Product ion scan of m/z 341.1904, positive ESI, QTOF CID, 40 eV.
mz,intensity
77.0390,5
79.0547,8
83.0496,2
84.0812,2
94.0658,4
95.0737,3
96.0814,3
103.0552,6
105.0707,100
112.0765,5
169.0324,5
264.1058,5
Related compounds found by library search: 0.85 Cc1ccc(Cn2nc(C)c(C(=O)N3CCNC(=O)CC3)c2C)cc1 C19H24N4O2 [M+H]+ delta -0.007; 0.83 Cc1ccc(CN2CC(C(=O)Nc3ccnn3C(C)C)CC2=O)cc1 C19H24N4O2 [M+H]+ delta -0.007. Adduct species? [M+H]+. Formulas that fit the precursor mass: C15H33O4PS (-1.7 ppm), C16H33ClO3S (-2.3 ppm), C17H28N2O3S (+3.1 ppm), C16H31Cl2FN2 (-5.0 ppm); 39 CHNOPSFCl formulas within 10 ppm. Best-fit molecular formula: C17H28N2O3S. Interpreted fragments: 264.1058 C14H18NO2S+; 169.0324 C8H9O2S+; 105.0707 C8H9+; 103.0552 C8H7+; 79.0547 C6H7+. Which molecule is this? [1-(2-ethylbenzenesulfonyl)-4-[(propan-2-yl)amino]piperidin-4-yl]methanol. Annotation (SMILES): CCc1ccccc1S(=O)(=O)N1CCC(CO)(NC(C)C)CC1.
